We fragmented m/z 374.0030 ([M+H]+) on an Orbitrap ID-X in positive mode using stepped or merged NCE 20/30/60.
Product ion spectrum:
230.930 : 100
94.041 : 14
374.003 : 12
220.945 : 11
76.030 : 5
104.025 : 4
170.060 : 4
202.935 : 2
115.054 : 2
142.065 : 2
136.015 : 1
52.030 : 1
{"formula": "C17H12INO", "smiles": "O=C(c1ccc(I)cc1)c1c[nH]cc1-c1ccccc1", "name": "(4-iodophenyl)(4-phenyl-1H-pyrrol-3-yl)methanone"}
